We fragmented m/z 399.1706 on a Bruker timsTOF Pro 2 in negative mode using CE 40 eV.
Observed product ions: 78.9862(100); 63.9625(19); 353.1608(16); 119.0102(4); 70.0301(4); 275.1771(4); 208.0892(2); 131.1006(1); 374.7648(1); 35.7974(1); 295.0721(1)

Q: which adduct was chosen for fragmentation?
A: [M+HCOO]-
Q: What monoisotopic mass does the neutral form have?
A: 354.1726
Q: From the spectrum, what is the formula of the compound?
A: C16H26N4O3S
Q: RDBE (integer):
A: 6
Q: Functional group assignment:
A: amide, sulfonamide, pyrazole
Q: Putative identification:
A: N-(3-cyclobutylpropyl)-5-methanesulfonyl-1-methyl-1H,4H,5H,6H,7H-pyrazolo[4,3-c]pyridine-4-carboxamide
Q: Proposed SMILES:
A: Cn1ncc2c1CCN(S(C)(=O)=O)C2C(=O)NCCCC1CCC1
